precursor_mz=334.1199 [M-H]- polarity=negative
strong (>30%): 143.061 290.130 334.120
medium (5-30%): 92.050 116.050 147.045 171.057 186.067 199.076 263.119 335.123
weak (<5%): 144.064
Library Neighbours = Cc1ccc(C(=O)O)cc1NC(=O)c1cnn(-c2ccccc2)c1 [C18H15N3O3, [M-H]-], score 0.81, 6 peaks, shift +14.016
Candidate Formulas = C19H17N3O3 (+0.6 ppm), C9H23F2N5O2S2 (+3.1 ppm), C18H22ClNO3 (-4.9 ppm), C15H23ClFNO4 (-8.3 ppm); 61 CHNOPSFCl formulas within 10 ppm
Formula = C19H17N3O3
Rdbe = 13
Groups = carboxylic acid; amide; benzene ring; pyrazole
Smiles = O=C(NC(Cc1ccccc1)C(=O)O)c1cnn(-c2ccccc2)c1
Instrument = Bruker timsTOF Pro 2
Collision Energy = 20/40/60 eV combined
Ccs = 187.7
